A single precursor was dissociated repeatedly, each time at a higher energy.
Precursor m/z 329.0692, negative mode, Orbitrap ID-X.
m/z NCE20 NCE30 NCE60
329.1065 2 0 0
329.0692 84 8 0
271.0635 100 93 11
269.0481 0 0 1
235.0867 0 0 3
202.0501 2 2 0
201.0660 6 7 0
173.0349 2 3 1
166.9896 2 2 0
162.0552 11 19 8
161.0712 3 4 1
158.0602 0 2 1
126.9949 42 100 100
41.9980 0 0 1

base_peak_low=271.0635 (C15H12ClN2O-); base_peak_high=126.9949 (C6H4ClO-)
{"adduct": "[M-H]-", "fragments": "271.0635 C15H12ClN2O-, 162.0552 C9H8NO2-, 126.9949 C6H4ClO-", "formula": "C17H15ClN2O3", "smiles": "O=C(COc1ccc(Cl)cc1)Nc1ccc2c(c1)CCC(=O)N2"}
